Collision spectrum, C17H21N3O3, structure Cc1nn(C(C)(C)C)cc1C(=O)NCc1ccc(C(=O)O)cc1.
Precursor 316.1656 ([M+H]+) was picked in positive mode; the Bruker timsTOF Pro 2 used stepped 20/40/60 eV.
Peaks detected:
STRONG (over 30%): 260.104 [C13H14N3O3+] / 135.045 [C8H7O2+] / 107.050 [C7H7O+]
MEDIUM (5 to 30%): 316.166 [C17H22N3O3+] / 242.093 [C13H12N3O2+] / 109.040 [C5H5N2O+]
WEAK (up to 5%): 83.061 [C4H7N2+] / 77.039 [C6H5+]
